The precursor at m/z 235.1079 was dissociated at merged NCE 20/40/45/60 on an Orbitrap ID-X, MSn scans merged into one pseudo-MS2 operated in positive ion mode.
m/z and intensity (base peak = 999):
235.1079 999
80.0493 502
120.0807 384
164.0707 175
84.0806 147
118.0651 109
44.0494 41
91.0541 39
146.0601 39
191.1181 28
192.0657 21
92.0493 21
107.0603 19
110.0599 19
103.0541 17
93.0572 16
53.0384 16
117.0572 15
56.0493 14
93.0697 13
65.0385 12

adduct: [M+H]+
formula: C12H14N2O3
fragments: 164.0707 C9H10NO2+; 146.0601 C9H8NO+; 120.0807 C8H10N+; 118.0651 C8H8N+; 84.0806 C5H10N+; 80.0493 C5H6N+; 44.0494 C2H6N+
smiles: CCN1C(=O)CC(C(=O)O)C1c1cccnc1
